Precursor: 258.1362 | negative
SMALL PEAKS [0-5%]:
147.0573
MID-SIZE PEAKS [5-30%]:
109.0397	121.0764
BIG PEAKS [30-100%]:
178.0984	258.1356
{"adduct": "[M-H]-", "formula": "C13H17N5O", "smiles": "[nH]1ccnc1CN(C)C(=O)C1CCCc2nccn21", "instrument": "Bruker timsTOF Pro 2", "collision_energy": "stepped 20/40/60 eV", "ccs": "170.5"}
